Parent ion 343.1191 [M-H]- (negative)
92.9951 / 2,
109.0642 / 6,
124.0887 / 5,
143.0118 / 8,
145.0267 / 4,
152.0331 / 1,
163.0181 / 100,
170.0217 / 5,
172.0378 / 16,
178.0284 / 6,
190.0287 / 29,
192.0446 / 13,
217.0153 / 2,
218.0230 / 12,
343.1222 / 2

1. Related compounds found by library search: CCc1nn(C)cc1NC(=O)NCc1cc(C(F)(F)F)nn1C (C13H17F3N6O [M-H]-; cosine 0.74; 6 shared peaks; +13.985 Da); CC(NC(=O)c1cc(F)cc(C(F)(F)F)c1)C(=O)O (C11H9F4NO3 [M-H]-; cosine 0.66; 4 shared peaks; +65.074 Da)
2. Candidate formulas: C15H16F4N4O (+1.0 ppm), C14H27Cl2FN2S (+2.2 ppm), C12H25FN2O4S2 (+7.0 ppm), C23H20OS (+8.4 ppm), C14H24Cl2F2N2O (+8.7 ppm); 76 CHNOPSFCl formulas within 10 ppm
3. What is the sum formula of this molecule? C15H16F4N4O
4. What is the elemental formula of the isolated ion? C15H15F4N4O-
5. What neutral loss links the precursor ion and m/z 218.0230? C6H11N3
6. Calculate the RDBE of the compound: 8
7. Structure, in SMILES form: c1c(NCC(=O)Nc2c(C)nn(C)c2C)ccc(F)c1C(F)(F)F
8. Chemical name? 2-{[4-fluoro-3-(trifluoromethyl)phenyl]amino}-N-(1,3,5-trimethyl-1H-pyrazol-4-yl)acetamide
9. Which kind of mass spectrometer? Bruker timsTOF Pro 2
10. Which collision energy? 40 eV
11. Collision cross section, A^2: 182.7
